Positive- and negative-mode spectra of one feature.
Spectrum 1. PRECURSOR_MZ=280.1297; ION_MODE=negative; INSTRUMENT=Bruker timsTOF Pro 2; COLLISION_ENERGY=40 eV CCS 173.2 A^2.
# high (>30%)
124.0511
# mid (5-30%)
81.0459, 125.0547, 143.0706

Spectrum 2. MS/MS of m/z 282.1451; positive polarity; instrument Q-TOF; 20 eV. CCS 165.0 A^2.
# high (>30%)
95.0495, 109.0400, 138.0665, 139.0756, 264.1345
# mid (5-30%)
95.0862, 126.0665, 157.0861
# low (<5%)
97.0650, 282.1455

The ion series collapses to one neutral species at 281.1370 from 280.1297 as [M-H]-; 281.1378 from 282.1451 as [M+H]+.
formula	C13H19N3O4
fragments	from the [M+H]+ precursor, 264.1345 C13H18N3O3+; 139.0756 C8H11O2+; 138.0665 C6H8N3O+; 109.0400 C5H5N2O+; 95.0495 C6H7O+
name	3-[(1-methyl-1H-pyrazol-3-yl)formamido]-2-(oxan-4-yl)propanoic acid
smiles	Cn1ccc(C(=O)NCC(C(=O)O)C2CCOCC2)n1
